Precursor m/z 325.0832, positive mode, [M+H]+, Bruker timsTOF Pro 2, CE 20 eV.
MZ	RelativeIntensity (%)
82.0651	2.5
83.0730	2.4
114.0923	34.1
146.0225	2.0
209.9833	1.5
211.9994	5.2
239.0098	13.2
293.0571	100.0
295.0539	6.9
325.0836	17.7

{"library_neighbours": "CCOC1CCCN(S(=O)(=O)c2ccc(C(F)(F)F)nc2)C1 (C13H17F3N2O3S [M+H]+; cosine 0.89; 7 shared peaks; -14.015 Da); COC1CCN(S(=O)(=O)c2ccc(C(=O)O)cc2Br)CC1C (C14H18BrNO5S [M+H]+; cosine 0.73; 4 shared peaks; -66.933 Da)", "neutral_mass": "324.0755", "formula": "C12H15F3N2O3S", "smiles": "COCC1CCCN1S(=O)(=O)c1ccc(C(F)(F)F)nc1"}
